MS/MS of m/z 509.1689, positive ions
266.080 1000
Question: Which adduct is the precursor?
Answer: [2M+Na]+
Question: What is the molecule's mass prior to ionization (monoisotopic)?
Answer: 243.0895
Question: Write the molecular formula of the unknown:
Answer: C14H13NO3
Question: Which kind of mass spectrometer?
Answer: Bruker timsTOF Pro 2
Question: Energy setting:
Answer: 20 eV
Question: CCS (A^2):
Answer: 226.4
